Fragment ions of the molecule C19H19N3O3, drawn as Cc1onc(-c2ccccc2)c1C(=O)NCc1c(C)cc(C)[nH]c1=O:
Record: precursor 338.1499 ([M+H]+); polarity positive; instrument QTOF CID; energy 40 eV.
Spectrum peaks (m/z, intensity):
93.058;36 [C6H7N+] 108.082;117 [C7H10N+] 124.077;52 [C7H10NO+] 136.077;999 [C8H10NO+] 144.045;53 [C9H6NO+]
